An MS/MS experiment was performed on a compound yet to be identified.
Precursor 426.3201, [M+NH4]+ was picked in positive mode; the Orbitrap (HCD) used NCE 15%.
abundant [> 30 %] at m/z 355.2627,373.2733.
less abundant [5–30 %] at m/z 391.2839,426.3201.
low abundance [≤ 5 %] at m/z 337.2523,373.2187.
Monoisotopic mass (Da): 408.2876
Q: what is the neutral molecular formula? C24H40O5
IHD? 5
Chemical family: Bile acids, alcohols and derivatives
Identify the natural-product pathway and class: Terpenoids; Steroids; Cholane steroids
Molecular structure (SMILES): CC(CCC(=O)O)C1CCC2C3C(O)CC4CC(O)CCC4(C)C3CC(O)C12C
Identity: cholic acid
In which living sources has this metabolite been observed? Homo sapiens, Caenorhabditis elegans
